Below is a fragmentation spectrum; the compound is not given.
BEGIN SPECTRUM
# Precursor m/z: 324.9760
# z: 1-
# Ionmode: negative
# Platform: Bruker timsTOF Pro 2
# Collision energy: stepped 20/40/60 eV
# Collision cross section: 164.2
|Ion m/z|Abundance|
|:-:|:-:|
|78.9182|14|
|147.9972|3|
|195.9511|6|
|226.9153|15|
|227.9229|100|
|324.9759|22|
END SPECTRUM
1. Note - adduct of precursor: [M-H]-
2. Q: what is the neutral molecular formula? C11H11BrN4OS
3. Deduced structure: CN1CCC(Sc2nc3cc(Br)cnc3[nH]2)C1=O
